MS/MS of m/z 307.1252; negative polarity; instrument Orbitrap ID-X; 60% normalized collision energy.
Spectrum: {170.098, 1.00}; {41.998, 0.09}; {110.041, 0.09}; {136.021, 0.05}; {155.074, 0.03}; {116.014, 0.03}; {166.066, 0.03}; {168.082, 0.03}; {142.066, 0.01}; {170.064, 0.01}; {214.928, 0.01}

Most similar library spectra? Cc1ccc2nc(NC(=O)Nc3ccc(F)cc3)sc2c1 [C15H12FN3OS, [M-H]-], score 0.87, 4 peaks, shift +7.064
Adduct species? [M-H]-
Possible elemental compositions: C19H17FN2O (0.0 ppm), C7H20F3N6O2P (-4.1 ppm), C14H17F5N2 (+4.2 ppm); 17 CHNOPSFCl formulas within 5 ppm
Give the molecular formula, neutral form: C19H17FN2O
Major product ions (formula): 170.098 C12H12N-; 155.074 C11H9N-; 136.021 C7H3FNO-; 110.041 C6H5FN-; 41.998 CNO-
What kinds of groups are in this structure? amide, benzene ring, pyridine, aryl fluoride
Name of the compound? 2-ethyl-N-(4-fluorophenyl)-3-methylquinoline-4-carboxamide
Tentative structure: CCc1nc2ccccc2c(C(=O)Nc2ccc(F)cc2)c1C
